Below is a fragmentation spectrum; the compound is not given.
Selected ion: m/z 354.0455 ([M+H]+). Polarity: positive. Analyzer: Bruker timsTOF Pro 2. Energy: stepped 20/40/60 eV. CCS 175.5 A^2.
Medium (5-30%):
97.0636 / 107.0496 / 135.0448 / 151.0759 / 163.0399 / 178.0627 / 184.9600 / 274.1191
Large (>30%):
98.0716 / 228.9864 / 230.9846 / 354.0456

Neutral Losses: BrH (hydrogen bromide) to 274.1191
Formula: C14H16BrN3O3
Smiles: COc1cc(Br)c(CC(=O)Nc2ccn(C)n2)cc1OC
